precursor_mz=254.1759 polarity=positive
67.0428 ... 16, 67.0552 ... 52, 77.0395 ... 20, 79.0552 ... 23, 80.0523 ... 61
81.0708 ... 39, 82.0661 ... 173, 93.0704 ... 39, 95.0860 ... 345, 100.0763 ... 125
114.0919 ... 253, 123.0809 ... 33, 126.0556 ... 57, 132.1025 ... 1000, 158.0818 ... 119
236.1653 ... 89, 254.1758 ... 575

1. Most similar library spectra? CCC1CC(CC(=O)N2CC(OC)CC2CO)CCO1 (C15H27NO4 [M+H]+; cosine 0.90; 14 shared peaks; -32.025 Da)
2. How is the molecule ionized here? [M+H]+
3. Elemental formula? C14H23NO3
4. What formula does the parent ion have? C14H24NO3+
5. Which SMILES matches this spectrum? COC1CC(CO)N(C(=O)CC2=CCCCC2)C1
6. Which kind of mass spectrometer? Bruker timsTOF Pro 2
7. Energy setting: 20/40/60 eV combined
